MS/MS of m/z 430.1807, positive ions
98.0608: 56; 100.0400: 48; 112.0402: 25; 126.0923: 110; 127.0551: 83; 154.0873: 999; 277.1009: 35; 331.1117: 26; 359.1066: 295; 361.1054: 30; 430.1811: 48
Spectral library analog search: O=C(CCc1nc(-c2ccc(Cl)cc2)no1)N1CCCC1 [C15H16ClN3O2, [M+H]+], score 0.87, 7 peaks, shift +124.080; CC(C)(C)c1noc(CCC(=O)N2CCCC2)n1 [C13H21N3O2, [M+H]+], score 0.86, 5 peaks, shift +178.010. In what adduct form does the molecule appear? [M+H]+. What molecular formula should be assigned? C22H27N3O4S. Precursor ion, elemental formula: C22H28N3O4S+. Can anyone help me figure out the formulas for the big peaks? 359.1066 C18H19N2O4S+, 154.0873 C8H12NO2+, 126.0923 C7H12NO+. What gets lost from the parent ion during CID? C4H9N (pyrrolidine) to 359.1066. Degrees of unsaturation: 11. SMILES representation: O=C(CCC(=O)N1CCN(S(=O)(=O)c2ccc3ccccc3c2)CC1)N1CCCC1. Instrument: Bruker timsTOF Pro 2. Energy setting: stepped 20/40/60 eV. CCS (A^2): 203.9.
